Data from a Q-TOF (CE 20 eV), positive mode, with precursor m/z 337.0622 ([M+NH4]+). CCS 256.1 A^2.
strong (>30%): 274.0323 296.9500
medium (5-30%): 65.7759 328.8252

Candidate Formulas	C12H14ClNO5S (+0.8 ppm), C14H11ClN3O2P (+2.0 ppm), C13H9F4NO2S (-2.0 ppm), C11H3F6N5 (-2.8 ppm), C8H18NO6PS2 (-9.2 ppm); 82 CHNOPSFCl formulas within 10 ppm
Formula	C12H14ClNO5S
Fragments	274.0323 C11H13ClNO3S+
Smiles	C=CCN(CC(=O)O)S(=O)(=O)c1ccc(Cl)cc1OC
